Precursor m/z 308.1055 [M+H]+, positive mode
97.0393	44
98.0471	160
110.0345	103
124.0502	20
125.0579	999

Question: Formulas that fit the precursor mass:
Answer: C15H10FN7 (+0.2 ppm), C12H19F2N3S2 (-2.0 ppm), C14H17N3O3S (-2.7 ppm), C12H11F2N7O (-3.6 ppm); 23 CHNOPSFCl formulas within 5 ppm
Question: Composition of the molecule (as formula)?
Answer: C14H17N3O3S
Question: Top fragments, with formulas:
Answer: 125.0579 C5H7N3O+, 110.0345 C4H4N3O+, 97.0393 C4H5N2O+
Question: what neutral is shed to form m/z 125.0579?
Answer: C9H11O2S
Question: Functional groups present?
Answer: methoxy; sulfonamide; benzene ring; pyrimidine
Question: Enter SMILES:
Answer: c1(S(=O)(=O)Nc2cnc(OC)nc2)c(C)cc(C)cc1C
Question: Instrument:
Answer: Orbitrap ID-X
Question: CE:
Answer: NCE 45
